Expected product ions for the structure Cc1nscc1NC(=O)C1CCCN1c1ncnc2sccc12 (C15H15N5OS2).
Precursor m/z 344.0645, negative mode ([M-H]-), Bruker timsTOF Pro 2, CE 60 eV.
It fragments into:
MZ=149.018|INT=1.00 [C7H5N2S-] MZ=135.003|INT=0.53 [C6H3N2S-] MZ=176.029|INT=0.39 [C8H6N3S-] MZ=150.014|INT=0.39 [C6H4N3S-] MZ=107.991|INT=0.28 MZ=202.009|INT=0.15 [C9H4N3OS-] MZ=97.971|INT=0.12 MZ=70.984|INT=0.12
